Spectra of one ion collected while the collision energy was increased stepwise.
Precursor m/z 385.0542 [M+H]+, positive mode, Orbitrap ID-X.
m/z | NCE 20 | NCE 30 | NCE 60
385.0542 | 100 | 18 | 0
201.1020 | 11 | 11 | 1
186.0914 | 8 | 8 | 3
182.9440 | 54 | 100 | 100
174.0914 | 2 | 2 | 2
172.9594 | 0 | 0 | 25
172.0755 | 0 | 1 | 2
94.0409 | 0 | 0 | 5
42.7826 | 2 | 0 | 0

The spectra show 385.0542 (C19H18BrN2O2+) as the strongest signal at low energy, with 182.9440 (C7H4BrO+) taking its place at high energy.
Exercise: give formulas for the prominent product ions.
201.1020 C12H13N2O+, 182.9440 C7H4BrO+
Assigned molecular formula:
C19H17BrN2O2
Enter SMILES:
c1ccc(Br)cc1C(=O)N1CCC2(C1)C(=O)N(C)c1ccccc12
